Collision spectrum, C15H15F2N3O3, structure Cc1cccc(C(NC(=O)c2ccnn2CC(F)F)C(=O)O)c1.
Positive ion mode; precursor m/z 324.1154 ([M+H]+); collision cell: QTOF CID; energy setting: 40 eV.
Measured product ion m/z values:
big peaks [above 30% of base peak]: 139.031, 146.060, 278.112. mid-size peaks [5-30%]: 77.039, 84.025, 93.071, 105.071, 113.051, 121.066, 133.058, 149.061, 156.057, 159.037, 176.064, 258.104. small peaks [below 5%]: 95.024.
